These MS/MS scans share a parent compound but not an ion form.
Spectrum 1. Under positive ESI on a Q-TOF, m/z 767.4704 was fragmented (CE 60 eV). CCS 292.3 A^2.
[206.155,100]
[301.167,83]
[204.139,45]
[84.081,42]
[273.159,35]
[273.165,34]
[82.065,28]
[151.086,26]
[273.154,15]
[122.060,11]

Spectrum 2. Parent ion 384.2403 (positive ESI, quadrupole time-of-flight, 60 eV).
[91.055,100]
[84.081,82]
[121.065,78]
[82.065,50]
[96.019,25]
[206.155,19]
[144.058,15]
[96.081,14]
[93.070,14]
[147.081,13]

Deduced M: 383.2316 from 767.4704 as [2M+H]+, 383.2330 from 384.2403 as [M+H]+.
formula	C21H29N5O2
fragments	from the [2M+H]+ precursor, 301.167 C16H21N4O2+, 206.155 C13H20NO+, 204.139 C13H18NO+, 84.081 C5H10N+, 82.065 C5H8N+
smiles	COc1ccccc1CC1CCN(C(=O)c2cn(C3CCNCC3)nn2)CC1
